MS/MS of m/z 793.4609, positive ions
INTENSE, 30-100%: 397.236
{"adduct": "[2M+H]+", "formula": "C21H28N6O2", "rdbe": "11", "instrument": "Bruker timsTOF Pro 2", "collision_energy": "20 eV", "ccs": "269.7"}
